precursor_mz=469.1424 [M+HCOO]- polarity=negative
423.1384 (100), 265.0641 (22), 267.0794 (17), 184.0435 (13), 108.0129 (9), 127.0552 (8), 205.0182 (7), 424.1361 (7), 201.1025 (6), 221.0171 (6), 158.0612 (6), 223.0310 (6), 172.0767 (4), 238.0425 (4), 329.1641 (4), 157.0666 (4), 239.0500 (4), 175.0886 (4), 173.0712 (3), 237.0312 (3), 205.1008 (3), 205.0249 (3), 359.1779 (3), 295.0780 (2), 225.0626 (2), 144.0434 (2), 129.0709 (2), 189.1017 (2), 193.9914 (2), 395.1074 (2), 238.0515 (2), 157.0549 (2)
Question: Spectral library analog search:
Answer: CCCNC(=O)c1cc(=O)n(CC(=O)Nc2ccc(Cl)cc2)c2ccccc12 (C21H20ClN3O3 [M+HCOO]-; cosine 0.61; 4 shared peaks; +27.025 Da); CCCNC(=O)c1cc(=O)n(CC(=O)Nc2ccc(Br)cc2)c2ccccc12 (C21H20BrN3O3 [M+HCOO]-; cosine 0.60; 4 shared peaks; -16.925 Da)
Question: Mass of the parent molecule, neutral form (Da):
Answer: 424.1457
Question: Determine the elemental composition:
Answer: C23H24N2O4S
Question: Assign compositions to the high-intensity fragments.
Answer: 423.1384 C23H23N2O4S-, 267.0794 C12H15N2O3S-, 265.0641 C12H13N2O3S-, 184.0435 C8H10NO2S-, 108.0129 C2H6NO2S-
Question: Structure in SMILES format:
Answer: CCNS(=O)(=O)c1cccc(C(=O)N2CC(OCc3cccc4ccccc34)C2)c1
Question: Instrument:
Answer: Bruker timsTOF Pro 2
Question: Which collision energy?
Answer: 40 eV
Question: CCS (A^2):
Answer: 211.4
